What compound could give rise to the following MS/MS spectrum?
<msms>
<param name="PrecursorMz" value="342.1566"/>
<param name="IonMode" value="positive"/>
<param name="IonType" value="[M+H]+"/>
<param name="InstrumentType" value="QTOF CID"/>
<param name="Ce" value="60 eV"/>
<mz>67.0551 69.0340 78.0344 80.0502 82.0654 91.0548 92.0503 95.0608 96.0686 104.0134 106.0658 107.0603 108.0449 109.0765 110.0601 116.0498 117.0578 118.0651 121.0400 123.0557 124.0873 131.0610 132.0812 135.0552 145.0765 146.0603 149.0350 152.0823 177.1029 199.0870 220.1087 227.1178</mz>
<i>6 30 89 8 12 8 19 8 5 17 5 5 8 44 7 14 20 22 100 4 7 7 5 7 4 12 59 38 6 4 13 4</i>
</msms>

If [M+H]+ is correct, the neutral compound is 342.1566 - 1.0073 = 341.1493 Da.
Formula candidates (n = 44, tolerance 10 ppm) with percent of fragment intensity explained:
C17H19N5O3 +1.6 ppm, 100%
C11H20N9O2P +4.6 ppm, 100%
C14H23N5O3S -8.3 ppm, 100%
Tied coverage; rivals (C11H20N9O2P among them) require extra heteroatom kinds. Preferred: C17H19N5O3, +1.6 ppm, RDBE 11.
What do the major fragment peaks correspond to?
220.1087 C11H14N3O2+, loss of C6H6N2O
152.0823 C7H10N3O+, loss of C10H10N2O2
149.0350 C7H5N2O2+, loss of C10H15N3O
121.0400 C6H5N2O+, loss of C11H15N3O2
109.0765 C6H9N2+, loss of C11H11N3O3
104.0134 C6H2NO+, loss of C11H18N4O2
92.0503 C6H6N+, loss of C11H14N4O3
78.0344 C5H4N+, loss of C12H16N4O3
69.0340 C4H5O+, loss of C13H15N5O2
Fragment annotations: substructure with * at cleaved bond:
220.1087 *C(=O)N1CCCC(c2noc(C3CC3)n2)C1
152.0823 *c1nc(C2CCCN(*)C2)no1
149.0350 *C(=O)c1ccc(C(N)=O)nc1
121.0400 *c1ccc(C(N)=O)nc1
Pretty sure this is NC(=O)c1ccc(C(=O)N2CCCC(c3noc(C4CC4)n3)C2)cn1 - formula checks out as C17H19N5O3.
